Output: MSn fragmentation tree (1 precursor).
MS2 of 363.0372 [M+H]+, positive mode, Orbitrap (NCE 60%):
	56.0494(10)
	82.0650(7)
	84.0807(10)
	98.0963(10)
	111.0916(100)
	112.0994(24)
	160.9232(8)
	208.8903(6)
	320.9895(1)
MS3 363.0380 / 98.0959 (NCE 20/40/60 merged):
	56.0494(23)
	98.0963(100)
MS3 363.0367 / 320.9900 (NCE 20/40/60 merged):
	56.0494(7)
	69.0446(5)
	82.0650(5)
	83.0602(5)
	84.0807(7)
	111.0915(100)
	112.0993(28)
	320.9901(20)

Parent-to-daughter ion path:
C13H20BrN2O3S+, minus C7H8BrNO3S gives C6H12N+
C13H20BrN2O3S+, minus C3H6 gives C10H14BrN2O3S+
{"formula": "C13H19BrN2O3S", "smiles": "CC1CC(N2CCCC2)CN1S(=O)(=O)c1occc1Br"}
